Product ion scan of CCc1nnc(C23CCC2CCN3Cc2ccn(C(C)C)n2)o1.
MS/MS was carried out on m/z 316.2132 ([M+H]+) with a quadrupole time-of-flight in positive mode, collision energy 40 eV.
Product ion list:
81.0453=57 C4H5N2+
122.0717=2 C6H8N3+
123.0921=100 C7H11N2+
176.1189=3 C10H14N3+
218.1656=19 C13H20N3+
Ion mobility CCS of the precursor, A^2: 176.5
